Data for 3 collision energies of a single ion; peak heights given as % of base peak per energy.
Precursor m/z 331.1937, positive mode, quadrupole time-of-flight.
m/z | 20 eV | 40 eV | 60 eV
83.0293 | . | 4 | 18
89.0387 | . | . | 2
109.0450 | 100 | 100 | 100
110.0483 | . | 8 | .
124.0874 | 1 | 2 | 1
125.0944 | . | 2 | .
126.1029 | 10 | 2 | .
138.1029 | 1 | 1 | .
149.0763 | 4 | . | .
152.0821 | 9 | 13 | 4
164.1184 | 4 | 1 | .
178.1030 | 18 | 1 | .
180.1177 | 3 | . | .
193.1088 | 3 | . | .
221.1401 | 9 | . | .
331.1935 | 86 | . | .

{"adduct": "[M+H]+", "fragments": "178.1030 C11H13FN+; 152.0821 C7H10N3O+; 126.1029 C6H12N3+; 109.0450 C7H6F+", "formula": "C18H23FN4O", "smiles": "c1cc(F)ccc1CN(CC(=O)Nc1c(C)nn(C)c1C)C1CC1"}
